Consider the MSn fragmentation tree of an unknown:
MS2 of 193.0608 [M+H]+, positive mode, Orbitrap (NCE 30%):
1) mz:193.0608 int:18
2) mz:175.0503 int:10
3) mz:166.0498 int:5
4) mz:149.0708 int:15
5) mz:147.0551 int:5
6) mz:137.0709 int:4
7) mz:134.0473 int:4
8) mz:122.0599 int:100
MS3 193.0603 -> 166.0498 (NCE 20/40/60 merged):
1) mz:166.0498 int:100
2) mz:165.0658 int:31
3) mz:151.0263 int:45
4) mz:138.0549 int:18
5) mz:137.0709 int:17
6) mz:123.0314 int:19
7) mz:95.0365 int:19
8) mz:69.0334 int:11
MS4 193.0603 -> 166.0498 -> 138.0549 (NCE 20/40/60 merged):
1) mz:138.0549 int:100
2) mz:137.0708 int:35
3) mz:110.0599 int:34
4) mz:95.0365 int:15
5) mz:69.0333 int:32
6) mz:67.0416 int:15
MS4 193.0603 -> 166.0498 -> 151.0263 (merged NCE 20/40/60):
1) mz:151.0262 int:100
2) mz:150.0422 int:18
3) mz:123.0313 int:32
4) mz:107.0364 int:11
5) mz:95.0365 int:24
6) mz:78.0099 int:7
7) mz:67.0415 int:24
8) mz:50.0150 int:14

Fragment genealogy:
C9H9N2O3+ -(CHN)-> C8H8NO3+ -(CO)-> C7H8NO2+
C9H9N2O3+ -(CHN)-> C8H8NO3+ -(CH3)-> C7H5NO3+
formula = C9H8N2O3
smiles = COc1ccc2c(C(=O)O)cnn2c1
